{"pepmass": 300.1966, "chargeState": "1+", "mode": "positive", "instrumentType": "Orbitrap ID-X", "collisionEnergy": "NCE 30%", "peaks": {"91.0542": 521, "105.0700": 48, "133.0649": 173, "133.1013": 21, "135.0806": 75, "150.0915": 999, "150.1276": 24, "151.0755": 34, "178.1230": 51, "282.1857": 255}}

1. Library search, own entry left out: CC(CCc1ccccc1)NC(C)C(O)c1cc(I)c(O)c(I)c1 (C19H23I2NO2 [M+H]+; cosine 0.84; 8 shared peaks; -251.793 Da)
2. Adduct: [M+H]+
3. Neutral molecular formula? C19H25NO2
4. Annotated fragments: 282.1857 C19H24NO+, 150.0915 C9H12NO+, 135.0806 C9H11O+, 133.0649 C9H9O+, 91.0542 C7H7+
5. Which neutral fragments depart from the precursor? H2O (water) to 282.1857
6. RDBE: 8
7. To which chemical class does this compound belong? Benzene and substituted derivatives / Phenylpropanes
8. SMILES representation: CC(CCc1ccccc1)NC(C)C(O)c1ccc(O)cc1
9. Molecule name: Lopac-N-153
